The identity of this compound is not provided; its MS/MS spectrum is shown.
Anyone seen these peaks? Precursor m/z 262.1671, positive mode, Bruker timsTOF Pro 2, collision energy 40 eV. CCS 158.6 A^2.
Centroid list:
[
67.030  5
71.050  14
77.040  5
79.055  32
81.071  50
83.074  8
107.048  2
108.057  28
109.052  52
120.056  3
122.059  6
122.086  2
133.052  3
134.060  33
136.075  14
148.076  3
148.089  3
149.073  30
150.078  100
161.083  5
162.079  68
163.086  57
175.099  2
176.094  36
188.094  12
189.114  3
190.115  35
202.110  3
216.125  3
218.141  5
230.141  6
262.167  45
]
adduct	[M+H]+
neutral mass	261.1590
precursor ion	C13H20N5O+
formula	C13H19N5O
groups	methoxy, aniline nitrogen, piperidine, pyrimidine
smiles	COCC1CCCCN1c1cc(C)nc2ncnn12
